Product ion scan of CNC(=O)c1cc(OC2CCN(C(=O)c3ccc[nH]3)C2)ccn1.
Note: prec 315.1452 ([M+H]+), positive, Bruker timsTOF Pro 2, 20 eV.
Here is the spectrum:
153.067 999 C7H9N2O2+
163.088 754 C9H11N2O+
222.125 487 C11H16N3O2+
315.146 436 C16H19N4O3+
135.056 133 C7H7N2O+
70.067 129 C4H8N+
94.030 103 C5H4NO+
96.045 55 C5H6NO+
